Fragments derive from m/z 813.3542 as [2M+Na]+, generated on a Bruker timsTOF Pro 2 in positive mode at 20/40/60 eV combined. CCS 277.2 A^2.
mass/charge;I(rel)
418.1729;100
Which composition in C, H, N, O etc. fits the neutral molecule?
C20H24F3N3O2
